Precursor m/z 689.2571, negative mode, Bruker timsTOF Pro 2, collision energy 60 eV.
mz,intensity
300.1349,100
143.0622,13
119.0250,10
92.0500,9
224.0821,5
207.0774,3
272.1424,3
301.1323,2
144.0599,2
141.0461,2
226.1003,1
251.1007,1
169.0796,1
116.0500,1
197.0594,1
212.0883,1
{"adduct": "[2M-H]-", "formula": "C17H19N3O5", "precursor_ion": "C34H37N6O10-", "smiles": "COCC1CN(C(=O)c2cc(C(=O)O)nn2-c2ccccc2)CCO1"}
